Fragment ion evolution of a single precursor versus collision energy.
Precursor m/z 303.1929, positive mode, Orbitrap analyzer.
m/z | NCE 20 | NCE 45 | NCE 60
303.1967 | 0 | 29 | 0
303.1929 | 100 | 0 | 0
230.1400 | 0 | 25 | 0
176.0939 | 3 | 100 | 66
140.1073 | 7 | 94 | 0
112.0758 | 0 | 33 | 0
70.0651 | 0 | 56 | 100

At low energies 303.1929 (C15H23N6O+) dominates the spectrum; 70.0651 (C4H8N+) does so at high energies.
Ion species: [M+H]+. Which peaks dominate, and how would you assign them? 230.1400 C12H16N5+, 176.0939 C8H10N5+, 140.1073 C8H14NO+, 112.0758 C6H10NO+, 70.0651 C4H8N+. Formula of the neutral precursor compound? C15H22N6O. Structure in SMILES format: CC(=O)N(C)C1CCN(c2c(C)c(C)nc3ncnn23)CC1. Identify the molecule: N-(1-{5,6-dimethyl-[1,2,4]triazolo[1,5-a]pyrimidin-7-yl}piperidin-4-yl)-N-methylacetamide.
